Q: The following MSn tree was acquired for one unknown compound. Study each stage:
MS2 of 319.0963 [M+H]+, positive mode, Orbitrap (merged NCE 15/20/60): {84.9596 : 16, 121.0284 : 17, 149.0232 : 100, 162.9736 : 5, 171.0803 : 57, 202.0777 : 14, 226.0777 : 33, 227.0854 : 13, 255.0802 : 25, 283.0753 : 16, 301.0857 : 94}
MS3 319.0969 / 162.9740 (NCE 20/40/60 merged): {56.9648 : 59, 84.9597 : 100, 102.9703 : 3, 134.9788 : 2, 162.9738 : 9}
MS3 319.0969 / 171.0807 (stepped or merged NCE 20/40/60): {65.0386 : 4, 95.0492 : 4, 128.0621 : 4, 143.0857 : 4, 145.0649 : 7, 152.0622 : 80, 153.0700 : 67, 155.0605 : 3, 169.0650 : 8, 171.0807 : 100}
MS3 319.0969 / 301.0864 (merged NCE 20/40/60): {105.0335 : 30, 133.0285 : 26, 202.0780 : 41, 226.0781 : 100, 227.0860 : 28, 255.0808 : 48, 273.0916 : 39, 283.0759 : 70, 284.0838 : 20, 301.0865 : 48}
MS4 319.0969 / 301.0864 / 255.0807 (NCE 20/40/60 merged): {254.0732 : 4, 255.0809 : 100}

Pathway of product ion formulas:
C20H15O4+, minus C8H4O3 gives C12H11O+
C20H15O4+, minus H2O gives C20H13O3+, minus CH2O2 gives C19H11O+
Question: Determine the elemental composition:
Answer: C20H14O4
Question: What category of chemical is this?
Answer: Benzene and substituted derivatives / Benzophenones
Question: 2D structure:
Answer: O=C(O)c1ccccc1C(=O)c1ccc(O)c(-c2ccccc2)c1
Question: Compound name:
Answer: Fendizoic acid
